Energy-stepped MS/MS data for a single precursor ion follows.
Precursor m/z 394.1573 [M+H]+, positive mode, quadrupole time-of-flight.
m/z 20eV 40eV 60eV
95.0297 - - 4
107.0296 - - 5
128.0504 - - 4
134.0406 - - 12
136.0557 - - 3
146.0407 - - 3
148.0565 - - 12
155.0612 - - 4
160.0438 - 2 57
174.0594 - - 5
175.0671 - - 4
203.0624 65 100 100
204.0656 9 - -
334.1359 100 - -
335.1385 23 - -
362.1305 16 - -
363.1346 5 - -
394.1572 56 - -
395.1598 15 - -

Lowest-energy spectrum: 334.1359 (C20H17FN3O+) on top. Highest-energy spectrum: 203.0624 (C11H8FN2O+) on top.
{"formula": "C22H20FN3O3", "smiles": "C1c2ccccc2CN(C(=O)c2cc(C)n(-c3cccc(F)c3)n2)C1C(=O)OC"}
